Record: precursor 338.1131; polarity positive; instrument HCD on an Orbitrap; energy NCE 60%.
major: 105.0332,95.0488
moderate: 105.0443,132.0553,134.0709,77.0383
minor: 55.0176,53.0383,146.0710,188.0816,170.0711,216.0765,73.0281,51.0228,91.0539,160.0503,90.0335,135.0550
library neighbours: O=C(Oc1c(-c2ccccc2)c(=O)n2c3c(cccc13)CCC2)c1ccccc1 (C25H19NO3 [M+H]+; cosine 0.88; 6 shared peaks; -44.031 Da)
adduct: [M+H]+
formula: C18H15N3O4
fragments: 134.0709 C7H8N3+, 132.0553 C7H6N3+, 105.0332 C7H5O+
groups: carboxylic acid, amide, benzene ring, pyrazole
smiles: c1c(NC(=O)CCC(=O)O)ccc2c1cnn2C(=O)c1ccccc1
